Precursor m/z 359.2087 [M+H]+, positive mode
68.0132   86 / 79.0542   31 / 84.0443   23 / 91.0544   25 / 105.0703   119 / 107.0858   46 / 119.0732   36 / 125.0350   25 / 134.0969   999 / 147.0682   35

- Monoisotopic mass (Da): 358.2005
- Which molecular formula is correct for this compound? C19H26N4O3
- Which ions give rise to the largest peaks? 134.0969 C9H12N+, 119.0732 C8H9N+, 107.0858 C8H11+, 105.0703 C8H9+, 68.0132 C3H2NO+
- Can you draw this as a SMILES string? Cc1cccc(NC(=O)CN(C)CC(=O)Nc2cc(C(C)C)no2)c1C
- Which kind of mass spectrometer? Bruker timsTOF Pro 2
- Collision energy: 60 eV
- CCS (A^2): 196.7
